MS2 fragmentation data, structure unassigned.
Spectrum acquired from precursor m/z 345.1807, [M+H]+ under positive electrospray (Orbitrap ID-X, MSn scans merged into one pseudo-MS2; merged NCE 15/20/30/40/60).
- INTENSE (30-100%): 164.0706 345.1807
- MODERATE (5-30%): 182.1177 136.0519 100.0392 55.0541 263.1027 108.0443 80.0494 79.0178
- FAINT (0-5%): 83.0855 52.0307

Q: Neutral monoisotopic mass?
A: 344.1736
Q: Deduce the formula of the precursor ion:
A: C19H25N2O4+
Q: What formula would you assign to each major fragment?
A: 182.1177 C10H16NO2+; 164.0706 C9H10NO2+; 136.0519 C8H8O2+
Q: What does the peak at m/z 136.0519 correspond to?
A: C8H8O2+
Q: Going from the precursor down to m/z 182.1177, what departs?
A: C9H9NO2
Q: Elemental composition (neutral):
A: C19H24N2O4
Q: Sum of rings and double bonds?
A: 9
Q: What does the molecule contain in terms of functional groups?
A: amide, lactam, benzene ring
Q: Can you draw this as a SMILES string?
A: CC(NC(=O)C1CC(=O)N(c2ccc3c(c2)OCCO3)C1)C1CCC1
